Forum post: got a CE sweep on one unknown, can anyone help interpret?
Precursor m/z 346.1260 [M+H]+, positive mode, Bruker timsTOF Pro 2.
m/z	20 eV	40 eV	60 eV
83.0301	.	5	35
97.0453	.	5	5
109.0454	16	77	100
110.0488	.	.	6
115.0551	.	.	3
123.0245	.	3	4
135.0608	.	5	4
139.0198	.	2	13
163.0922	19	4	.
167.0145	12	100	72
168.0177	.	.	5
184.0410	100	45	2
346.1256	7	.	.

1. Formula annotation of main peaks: 184.0410 C8H7FNO3+; 167.0145 C8H4FO3+; 163.0922 C11H12F+
2. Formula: C19H17F2NO3
3. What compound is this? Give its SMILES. O=C(O)c1ccc(C(=O)NC2(Cc3cccc(F)c3)CCC2)c(F)c1
